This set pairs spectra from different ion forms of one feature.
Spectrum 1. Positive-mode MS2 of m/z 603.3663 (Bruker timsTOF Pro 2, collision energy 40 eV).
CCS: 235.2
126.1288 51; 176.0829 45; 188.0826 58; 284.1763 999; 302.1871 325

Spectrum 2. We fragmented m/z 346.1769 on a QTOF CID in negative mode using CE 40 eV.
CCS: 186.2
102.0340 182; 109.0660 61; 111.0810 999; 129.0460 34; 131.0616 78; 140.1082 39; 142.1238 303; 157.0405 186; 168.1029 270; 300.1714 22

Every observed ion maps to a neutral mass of 301.1795 from 603.3663 as [2M+H]+, 301.1787 from 346.1769 as [M+HCOO]-.
FORMULA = C17H23N3O2
FRAGMENTS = from the [2M+H]+ precursor, 302.1871 C17H24N3O2+, 284.1763 C17H22N3O+, 188.0826 C10H10N3O+, 176.0829 C9H10N3O+, 126.1288 C8H16N+
SMILES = CC1(CNC(=O)NCc2cccc(C#N)c2)CCCCC1O
